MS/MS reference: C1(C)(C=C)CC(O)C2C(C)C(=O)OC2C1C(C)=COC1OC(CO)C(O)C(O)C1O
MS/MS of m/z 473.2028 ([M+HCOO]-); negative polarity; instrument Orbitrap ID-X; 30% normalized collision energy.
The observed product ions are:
{161.0451, 12} [C6H9O5-];
{71.0134, 9} [C3H3O2-];
{44.9978, 100} [CHO2-]
